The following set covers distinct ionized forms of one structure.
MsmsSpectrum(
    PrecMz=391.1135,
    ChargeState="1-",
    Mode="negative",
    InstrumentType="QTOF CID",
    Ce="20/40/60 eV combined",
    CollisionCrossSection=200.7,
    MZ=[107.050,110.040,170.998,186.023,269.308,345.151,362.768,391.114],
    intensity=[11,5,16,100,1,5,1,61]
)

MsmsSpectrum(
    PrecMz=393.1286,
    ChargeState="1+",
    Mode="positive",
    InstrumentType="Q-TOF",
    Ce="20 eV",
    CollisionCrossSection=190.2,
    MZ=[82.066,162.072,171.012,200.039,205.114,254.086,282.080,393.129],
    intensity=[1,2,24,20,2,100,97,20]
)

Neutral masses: 392.1208 from 391.1135 as [M-H]-; 392.1213 from 393.1286 as [M+H]+.
FORMULA: C19H21FN2O4S
FRAGMENTS: from the [M-H]- precursor, 186.023 C7H8NO3S-; 110.040 C6H5FN-; 107.050 C7H7O-
SMILES: COc1ccc(S(=O)(=O)N2CCC(C(=O)Nc3ccc(F)cc3)CC2)cc1
